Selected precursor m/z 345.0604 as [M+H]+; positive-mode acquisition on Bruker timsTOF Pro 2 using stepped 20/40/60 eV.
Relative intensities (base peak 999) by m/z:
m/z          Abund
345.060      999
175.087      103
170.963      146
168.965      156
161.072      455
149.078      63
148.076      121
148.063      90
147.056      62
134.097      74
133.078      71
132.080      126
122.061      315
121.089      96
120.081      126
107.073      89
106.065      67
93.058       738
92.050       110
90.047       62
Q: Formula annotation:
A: C17H17BrN2O
Q: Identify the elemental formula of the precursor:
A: C17H18BrN2O+
Q: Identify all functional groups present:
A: amide, benzene ring, pyridine, aryl bromide
Q: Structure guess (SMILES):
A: c1ccc(CN(C(=O)c2ccc(C)nc2)C2CC2)cc1Br
